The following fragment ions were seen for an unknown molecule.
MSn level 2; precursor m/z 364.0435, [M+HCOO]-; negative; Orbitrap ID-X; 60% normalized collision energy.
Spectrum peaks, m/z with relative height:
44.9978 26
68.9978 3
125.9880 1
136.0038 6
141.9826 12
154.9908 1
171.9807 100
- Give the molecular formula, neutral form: C12H14ClNO7
- What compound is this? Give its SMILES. CC1OC(Oc2ccc([N+](=O)[O-])cc2Cl)C(O)C(O)C1O
